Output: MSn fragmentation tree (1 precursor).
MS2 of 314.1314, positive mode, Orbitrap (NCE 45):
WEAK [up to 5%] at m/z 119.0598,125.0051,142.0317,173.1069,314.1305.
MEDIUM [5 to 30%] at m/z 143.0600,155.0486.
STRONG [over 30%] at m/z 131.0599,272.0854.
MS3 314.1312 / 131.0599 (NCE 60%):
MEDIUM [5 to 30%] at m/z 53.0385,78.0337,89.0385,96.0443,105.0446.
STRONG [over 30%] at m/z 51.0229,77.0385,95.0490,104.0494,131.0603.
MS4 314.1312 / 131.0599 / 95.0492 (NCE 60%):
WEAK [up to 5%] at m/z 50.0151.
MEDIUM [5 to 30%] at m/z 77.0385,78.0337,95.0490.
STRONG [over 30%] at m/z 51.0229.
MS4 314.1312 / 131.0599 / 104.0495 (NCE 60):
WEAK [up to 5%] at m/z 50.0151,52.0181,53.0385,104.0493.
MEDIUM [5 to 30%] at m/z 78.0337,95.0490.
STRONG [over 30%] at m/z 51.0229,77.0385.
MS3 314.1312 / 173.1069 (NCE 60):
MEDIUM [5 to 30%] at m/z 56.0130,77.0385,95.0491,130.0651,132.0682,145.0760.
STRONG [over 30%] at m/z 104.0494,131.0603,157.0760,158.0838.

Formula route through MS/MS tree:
C17H20N3OS+, minus C9H13NOS gives C8H7N2+, minus CHN gives C7H6N+
C17H20N3OS+, minus C6H7NOS gives C11H13N2+
- Ion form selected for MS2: [M+H]+
- Formula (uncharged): C17H19N3OS
- Identity: 5-METHYL-N-{[1-(PROPAN-2-YL)-1H-1,3-BENZODIAZOL-5-YL]METHYL}THIOPHENE-2-CARBOXAMIDE
- Which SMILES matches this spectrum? Cc1ccc(C(=O)NCc2ccc3c(c2)ncn3C(C)C)s1
